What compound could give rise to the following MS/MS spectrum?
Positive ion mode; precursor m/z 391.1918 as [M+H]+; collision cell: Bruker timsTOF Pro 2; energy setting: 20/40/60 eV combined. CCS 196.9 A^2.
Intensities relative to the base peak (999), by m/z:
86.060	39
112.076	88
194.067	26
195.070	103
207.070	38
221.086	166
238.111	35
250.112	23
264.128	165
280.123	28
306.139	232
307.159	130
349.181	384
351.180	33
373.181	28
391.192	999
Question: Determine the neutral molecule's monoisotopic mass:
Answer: 390.1838
Question: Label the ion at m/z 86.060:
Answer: C4H8NO+
Question: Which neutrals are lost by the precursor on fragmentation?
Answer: C2H2O (ketene) to 349.181
Question: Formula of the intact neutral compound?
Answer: C18H26N6O2S
Question: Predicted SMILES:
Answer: CC(=O)N1CCN(c2nc3c(c(N4CCN(C(C)=O)CC4)n2)SCC3)CC1
